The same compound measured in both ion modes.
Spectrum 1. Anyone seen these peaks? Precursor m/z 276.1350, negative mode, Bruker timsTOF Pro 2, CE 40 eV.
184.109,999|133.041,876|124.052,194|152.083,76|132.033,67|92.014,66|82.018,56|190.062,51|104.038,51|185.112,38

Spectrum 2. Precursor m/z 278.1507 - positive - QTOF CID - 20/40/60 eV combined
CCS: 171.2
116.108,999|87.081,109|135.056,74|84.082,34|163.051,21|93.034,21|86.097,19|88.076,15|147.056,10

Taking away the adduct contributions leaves 277.1423 from 276.1350 as [M-H]-, 277.1434 from 278.1507 as [M+H]+.
Which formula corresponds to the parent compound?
C14H19N3O3
Main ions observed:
from the [M-H]- precursor, 184.109 C8H14N3O2-, 152.083 C7H10N3O-, 133.041 C7H5N2O-, 132.033 C7H4N2O-, 124.052 C5H6N3O-
Structural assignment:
CCC(COC)NCc1nc(-c2cccc(O)c2)no1
